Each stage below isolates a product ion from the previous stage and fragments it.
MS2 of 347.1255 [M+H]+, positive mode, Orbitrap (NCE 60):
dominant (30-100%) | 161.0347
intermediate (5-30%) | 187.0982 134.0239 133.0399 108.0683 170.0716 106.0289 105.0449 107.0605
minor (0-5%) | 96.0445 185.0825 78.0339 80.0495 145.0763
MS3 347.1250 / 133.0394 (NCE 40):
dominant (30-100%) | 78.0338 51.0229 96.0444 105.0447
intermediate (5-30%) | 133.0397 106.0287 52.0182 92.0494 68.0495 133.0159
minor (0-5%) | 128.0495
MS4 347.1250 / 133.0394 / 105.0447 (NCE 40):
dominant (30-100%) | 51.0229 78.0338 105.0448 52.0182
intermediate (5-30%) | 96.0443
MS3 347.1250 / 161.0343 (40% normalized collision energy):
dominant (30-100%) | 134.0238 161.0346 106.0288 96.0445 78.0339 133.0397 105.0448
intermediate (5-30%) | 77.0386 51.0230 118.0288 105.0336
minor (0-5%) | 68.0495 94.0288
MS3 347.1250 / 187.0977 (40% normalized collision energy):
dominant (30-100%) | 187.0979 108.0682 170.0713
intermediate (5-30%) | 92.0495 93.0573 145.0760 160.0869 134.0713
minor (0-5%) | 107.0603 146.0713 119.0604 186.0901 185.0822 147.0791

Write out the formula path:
C18H15N6O2+, minus C11H10N4O gives C7H5N2O+, minus CO gives C6H5N2+
C18H15N6O2+, minus C10H10N4 gives C8H5N2O2+
C18H15N6O2+, minus C8H4N2O2 gives C10H11N4+
1. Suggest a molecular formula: C18H14N6O2
2. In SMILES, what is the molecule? O=C(Nc1ccc(Nc2ncccn2)cc1)c1cn[nH]c1-c1ccco1
